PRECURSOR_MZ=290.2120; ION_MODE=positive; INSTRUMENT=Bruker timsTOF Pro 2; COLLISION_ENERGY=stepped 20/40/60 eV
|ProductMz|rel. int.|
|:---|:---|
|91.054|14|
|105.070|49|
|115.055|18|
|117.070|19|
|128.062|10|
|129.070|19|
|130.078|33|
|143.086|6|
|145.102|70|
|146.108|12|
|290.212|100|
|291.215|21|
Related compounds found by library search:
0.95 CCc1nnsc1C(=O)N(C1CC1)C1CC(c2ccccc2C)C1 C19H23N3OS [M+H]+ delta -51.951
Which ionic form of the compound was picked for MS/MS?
[M+H]+
Possible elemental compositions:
C18H27NO2 (+1.9 ppm), C13H28ClN5 (+4.8 ppm), C15H31NO2S (-9.8 ppm); 6 CHNOPSFCl formulas within 10 ppm
Molecular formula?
C18H27NO2
Molecular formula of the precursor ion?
C18H28NO2+
What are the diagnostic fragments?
91.054 = benzyl/tropylium
Structure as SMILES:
Cc1cccc(C2CC(NCC3(CCO)CCOC3)C2)c1
